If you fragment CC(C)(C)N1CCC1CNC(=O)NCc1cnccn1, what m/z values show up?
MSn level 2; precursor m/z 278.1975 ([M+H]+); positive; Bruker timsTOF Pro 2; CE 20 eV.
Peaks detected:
Faint [below 5%]: [113.071 [C5H9N2O+] 143.154 [C8H19N2+]]
Moderate [5-30%]: [110.071 [C5H8N3+] 126.128 [C8H16N+] 193.109 [C9H13N4O+]]
Intense [above 30% of base peak]: [86.097 [C5H12N+] 169.134 [C9H17N2O+] 278.198 [C14H24N5O+]]
CCS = 166.9
